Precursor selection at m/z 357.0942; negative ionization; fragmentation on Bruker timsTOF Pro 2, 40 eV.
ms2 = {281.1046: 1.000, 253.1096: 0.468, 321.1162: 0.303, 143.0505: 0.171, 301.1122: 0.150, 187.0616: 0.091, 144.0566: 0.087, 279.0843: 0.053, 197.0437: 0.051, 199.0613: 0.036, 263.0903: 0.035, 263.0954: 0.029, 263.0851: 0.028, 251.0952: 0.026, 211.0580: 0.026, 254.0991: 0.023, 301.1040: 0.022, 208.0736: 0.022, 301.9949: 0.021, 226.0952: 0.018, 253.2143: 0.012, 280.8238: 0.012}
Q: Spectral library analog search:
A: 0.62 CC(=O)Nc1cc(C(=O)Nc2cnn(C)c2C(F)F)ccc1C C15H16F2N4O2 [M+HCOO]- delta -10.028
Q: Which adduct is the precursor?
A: [M+Cl]-
Q: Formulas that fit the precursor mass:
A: C8H16F2N10S (-0.1 ppm), C14H23FO5S (-0.7 ppm), C15H16F2N4O2 (+2.1 ppm), C10H14F4N8 (-9.2 ppm); 51 CHNOPSFCl formulas within 10 ppm
Q: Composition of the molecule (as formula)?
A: C15H16F2N4O2
Q: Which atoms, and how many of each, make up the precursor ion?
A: C15H16ClF2N4O2-
Q: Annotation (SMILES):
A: O=C(c1cccc(-c2ncn[nH]2)c1)N1CCC(O)(C(F)F)CC1
